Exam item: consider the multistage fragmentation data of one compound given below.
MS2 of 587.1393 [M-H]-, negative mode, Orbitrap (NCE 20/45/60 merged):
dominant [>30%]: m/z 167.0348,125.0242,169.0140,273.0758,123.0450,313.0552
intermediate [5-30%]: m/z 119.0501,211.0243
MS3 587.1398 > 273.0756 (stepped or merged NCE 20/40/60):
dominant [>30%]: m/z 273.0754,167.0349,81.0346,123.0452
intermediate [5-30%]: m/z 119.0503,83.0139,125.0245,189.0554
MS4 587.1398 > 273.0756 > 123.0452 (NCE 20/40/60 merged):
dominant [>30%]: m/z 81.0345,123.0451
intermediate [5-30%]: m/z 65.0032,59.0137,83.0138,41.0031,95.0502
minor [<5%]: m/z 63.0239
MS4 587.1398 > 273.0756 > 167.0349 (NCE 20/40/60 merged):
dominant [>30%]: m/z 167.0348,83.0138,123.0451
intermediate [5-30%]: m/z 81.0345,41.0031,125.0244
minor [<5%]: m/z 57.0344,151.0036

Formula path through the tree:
C28H27O14- -(C13H14O9)-> C15H13O5- -(C8H6O3)-> C7H7O2-
C28H27O14- -(C13H14O9)-> C15H13O5- -(C7H6O)-> C8H7O4-
{"formula": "C28H28O14", "class": "Flavonoids / Flavonoid glycosides", "smiles": "O=C(OCC1OC(Oc2cc(O)c(C(=O)CCc3ccc(O)cc3)c(O)c2)C(O)C(O)C1O)c1cc(O)c(O)c(O)c1"}
